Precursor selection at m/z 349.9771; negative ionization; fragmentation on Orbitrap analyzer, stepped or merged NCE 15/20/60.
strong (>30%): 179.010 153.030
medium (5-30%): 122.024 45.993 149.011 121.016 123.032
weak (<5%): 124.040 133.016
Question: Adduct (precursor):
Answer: [M-H]-
Question: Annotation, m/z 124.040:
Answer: C6H6NO2-
Question: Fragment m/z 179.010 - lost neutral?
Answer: C6H6BrN
Question: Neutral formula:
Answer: C13H10BrN3O4
Question: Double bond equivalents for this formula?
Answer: 10
Question: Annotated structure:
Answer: O=C(Nc1ccc([N+](=O)[O-])cc1O)Nc1ccccc1Br
